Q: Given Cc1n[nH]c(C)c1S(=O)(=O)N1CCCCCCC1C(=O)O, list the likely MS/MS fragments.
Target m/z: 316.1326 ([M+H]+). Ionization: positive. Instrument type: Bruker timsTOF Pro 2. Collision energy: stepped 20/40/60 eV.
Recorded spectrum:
95.0610	10
96.0687	21
97.0763	17
112.1124	100
158.1181	12
159.0225	47
270.1275	40
316.1333	96
CCS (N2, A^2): 171.4
